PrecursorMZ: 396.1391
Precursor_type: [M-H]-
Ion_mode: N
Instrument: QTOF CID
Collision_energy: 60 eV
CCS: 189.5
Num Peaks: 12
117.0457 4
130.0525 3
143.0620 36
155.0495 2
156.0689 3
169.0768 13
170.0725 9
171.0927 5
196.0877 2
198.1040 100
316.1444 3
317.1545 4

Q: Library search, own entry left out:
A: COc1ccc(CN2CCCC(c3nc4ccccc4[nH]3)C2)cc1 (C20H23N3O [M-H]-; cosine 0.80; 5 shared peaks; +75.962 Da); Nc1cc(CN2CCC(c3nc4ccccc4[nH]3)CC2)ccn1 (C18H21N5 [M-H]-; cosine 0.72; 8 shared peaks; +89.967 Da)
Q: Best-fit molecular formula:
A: C21H23N3O3S
Q: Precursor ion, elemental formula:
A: C21H22N3O3S-
Q: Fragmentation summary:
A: 317.1545 C20H19N3O-, 316.1444 C20H18N3O-, 198.1040 C12H12N3-, 171.0927 C11H11N2-, 170.0725 C10H8N3-, 169.0768 C11H9N2-, 143.0620 C9H7N2-, 117.0457 C7H5N2-
Q: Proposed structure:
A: CS(=O)(=O)Cc1cccc(C(=O)N2CCCC(c3nc4ccccc4[nH]3)C2)c1
